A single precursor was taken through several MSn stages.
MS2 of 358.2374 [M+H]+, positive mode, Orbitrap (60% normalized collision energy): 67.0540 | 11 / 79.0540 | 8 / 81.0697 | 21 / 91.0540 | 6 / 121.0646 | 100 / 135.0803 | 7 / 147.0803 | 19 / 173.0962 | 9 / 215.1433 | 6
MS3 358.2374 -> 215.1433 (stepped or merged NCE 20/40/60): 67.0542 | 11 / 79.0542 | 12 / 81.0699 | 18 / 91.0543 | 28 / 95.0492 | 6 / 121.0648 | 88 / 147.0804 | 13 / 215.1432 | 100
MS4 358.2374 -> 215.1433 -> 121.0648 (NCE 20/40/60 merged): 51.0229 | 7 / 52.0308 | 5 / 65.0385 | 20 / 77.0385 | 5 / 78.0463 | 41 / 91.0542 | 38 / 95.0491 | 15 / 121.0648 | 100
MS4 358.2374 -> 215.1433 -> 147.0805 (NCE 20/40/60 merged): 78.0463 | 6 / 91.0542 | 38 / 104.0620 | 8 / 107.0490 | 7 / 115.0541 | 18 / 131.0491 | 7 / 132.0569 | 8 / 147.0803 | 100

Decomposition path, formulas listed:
C22H32NO3+ -(C7H13NO2)-> C15H19O+ -(C7H10)-> C8H9O+
C22H32NO3+ -(C7H13NO2)-> C15H19O+ -(C5H8)-> C10H11O+
formula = C22H31NO3
smiles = COc1cccc(CC2(C(=O)NC3CCCCC3O)CC3CCC2C3)c1
